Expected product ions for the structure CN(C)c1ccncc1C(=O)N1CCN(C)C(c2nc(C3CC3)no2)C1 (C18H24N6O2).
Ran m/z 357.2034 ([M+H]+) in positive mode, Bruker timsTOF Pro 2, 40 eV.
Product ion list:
149.072=100% C8H9N2O+
161.072=10% C9H9N2O+
121.077=7% C7H9N2+
CCS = 184.1
